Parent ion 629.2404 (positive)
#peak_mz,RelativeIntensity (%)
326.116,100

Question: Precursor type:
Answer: [2M+Na]+
Question: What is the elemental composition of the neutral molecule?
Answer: C12H21N3O4S
Question: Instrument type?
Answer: Bruker timsTOF Pro 2
Question: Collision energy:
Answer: 60 eV
Question: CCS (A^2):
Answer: 241.3
